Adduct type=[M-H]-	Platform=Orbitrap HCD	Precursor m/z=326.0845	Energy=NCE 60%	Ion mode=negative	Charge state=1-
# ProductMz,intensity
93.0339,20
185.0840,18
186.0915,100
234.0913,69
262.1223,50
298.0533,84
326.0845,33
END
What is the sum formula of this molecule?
C18H17NO3S
Functional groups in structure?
aniline nitrogen; sulfonamide; benzene ring; furan
Translate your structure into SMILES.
O=S(=O)(Nc1ccc2oc3c(c2c1)CCCC3)c1ccccc1
